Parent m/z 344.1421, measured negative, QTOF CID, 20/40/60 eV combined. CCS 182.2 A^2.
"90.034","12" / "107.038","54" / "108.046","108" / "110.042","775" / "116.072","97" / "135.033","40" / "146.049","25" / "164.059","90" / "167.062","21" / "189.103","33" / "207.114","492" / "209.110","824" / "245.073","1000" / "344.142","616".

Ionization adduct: [M-H]-
Candidate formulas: C13H23F4N3OS (-1.2 ppm), C18H20FN3O3 (+1.5 ppm), C15H21F2N3O4 (-1.8 ppm), C10H27N5O4S2 (-3.1 ppm), C9H24ClN7O5 (-9.8 ppm); 59 CHNOPSFCl formulas within 10 ppm
What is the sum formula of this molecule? C18H20FN3O3
Propose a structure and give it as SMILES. Cc1ccc(C(=O)N(CC(=O)Nc2ccc(F)cc2)C(C)C)c(=O)[nH]1
